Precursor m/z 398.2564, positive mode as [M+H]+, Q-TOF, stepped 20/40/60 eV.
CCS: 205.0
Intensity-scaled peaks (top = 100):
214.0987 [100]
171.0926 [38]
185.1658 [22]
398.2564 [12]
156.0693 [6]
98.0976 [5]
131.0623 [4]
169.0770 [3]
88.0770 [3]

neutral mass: 397.2478
formula: C22H31N5O2
groups: tertiary amine, urea, benzene ring, piperidine, morpholine, imidazole
smiles: CC1(N2CCOCC2)CCN(C(=O)NCc2nc3ccccc3n2C2CC2)CC1
name: N-[(1-cyclopropyl-1H-1,3-benzodiazol-2-yl)methyl]-4-methyl-4-(morpholin-4-yl)piperidine-1-carboxamide
